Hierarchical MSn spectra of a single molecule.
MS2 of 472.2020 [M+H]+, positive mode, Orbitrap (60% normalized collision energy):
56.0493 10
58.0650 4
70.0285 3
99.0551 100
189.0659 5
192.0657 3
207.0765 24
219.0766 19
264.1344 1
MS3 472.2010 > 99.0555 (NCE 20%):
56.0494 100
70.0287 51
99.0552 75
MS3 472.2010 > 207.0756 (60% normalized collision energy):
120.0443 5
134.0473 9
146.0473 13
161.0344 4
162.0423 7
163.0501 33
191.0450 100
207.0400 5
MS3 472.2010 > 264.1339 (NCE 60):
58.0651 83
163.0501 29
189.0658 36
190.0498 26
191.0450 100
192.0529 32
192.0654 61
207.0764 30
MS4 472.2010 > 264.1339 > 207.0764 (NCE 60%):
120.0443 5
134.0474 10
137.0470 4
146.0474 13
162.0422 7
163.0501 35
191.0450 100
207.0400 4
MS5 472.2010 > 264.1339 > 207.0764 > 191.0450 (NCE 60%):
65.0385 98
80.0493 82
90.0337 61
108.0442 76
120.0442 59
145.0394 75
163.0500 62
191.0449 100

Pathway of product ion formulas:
C23H30N5O4S+ -(C19H23N3O3S)-> C4H7N2O+
C23H30N5O4S+ -(C13H19N3OS)-> C10H11N2O3+
C23H30N5O4S+ -(C10H12N2OS)-> C13H18N3O3+ -(C3H7N)-> C10H11N2O3+ -(CH4)-> C9H7N2O3+
1. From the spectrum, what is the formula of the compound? C23H29N5O4S
2. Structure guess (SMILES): CCN(Cc1nc2cc(OC)c(OC)cc2c(=O)[nH]1)C(=O)NCCN1CCc2sccc2C1
